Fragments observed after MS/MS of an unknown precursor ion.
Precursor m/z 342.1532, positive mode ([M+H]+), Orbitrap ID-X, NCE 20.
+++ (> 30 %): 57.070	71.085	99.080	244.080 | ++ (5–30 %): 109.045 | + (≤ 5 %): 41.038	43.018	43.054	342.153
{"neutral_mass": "341.1461", "diagnostic_ions": "109.045 = fluorobenzyl, 57.070 = butyl cation", "formula": "C17H24FNO3S", "groups": "amide; benzene ring; aryl fluoride", "smiles": "CC(C)(C)CC(=O)N(Cc1ccccc1F)C1CCS(=O)(=O)C1"}
